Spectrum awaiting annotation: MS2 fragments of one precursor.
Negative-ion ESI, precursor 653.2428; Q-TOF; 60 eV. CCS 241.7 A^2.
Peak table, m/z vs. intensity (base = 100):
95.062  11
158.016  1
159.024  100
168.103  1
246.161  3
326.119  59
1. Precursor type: [2M-H]-
2. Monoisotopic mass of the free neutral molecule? 327.1253
3. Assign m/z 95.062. C5H7N2-
4. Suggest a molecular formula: C14H21N3O4S
5. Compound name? 1-[(3,5-dimethyl-1H-pyrazol-4-yl)sulfonyl]-octahydro-1H-indole-2-carboxylic acid
6. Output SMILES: Cc1n[nH]c(C)c1S(=O)(=O)N1C(C(=O)O)CC2CCCCC21
